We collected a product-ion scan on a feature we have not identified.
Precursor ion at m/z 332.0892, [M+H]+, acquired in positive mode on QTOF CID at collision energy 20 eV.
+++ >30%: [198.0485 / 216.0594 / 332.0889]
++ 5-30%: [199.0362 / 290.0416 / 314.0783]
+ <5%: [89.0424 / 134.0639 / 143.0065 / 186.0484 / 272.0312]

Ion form [M+H]+; neutral M computed as 332.0892 - 1.0073 = 331.0819.
Formula: C15H19ClFNO2S, +3.1 ppm, RDBE 6 (one of 70 candidates at 10 ppm).
Main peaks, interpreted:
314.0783 C15H18ClFNOS+, loss of water (H2O)
290.0416 C12H14ClFNO2S+, loss of propene (C3H6)
216.0594 C10H12ClFNO+, loss of C5H8OS
198.0485 C10H10ClFN+, loss of C5H10O2S
186.0484 C9H10ClFN+, loss of C6H10O2S
89.0424 C4H9S+, loss of C11H11ClFNO2
Matched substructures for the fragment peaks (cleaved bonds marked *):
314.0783 *CCC(NC(=O)CSC(C)C)C(*)c1ccc(Cl)c(F)c1
290.0416 *SCC(=O)NC1CCOC1c1ccc(Cl)c(F)c1
216.0594 *NC1CCOC1c1ccc(Cl)c(F)c1
89.0424 *CSC(C)C
These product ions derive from CC(C)SCC(=O)NC1CCOC1c1ccc(Cl)c(F)c1, molecular formula C15H19ClFNO2S.
